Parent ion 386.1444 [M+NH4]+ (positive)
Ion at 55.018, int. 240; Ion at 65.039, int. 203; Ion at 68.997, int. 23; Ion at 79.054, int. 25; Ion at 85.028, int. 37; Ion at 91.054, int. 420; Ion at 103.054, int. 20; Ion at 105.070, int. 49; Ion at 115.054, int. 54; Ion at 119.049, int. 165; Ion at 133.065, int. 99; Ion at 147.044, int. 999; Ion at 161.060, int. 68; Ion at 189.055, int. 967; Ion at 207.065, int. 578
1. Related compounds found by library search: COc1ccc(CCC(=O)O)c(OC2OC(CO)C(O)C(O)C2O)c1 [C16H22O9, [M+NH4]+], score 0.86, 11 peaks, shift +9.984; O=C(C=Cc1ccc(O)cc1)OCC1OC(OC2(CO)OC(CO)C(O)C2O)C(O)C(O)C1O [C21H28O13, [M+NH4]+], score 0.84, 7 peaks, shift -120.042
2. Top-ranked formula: C17H20O9
3. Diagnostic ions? 91.054 = benzyl/tropylium
4. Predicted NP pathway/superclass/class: Shikimates and Phenylpropanoids > Coumarins
5. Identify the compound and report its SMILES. O=C(O)CCc1cc2ccoc2cc1OC1OC(CO)C(O)C(O)C1O
6. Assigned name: Cnidioside A
7. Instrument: Orbitrap ID-X, MSn scans merged into one pseudo-MS2
8. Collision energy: stepped or merged NCE 15/20/40/60
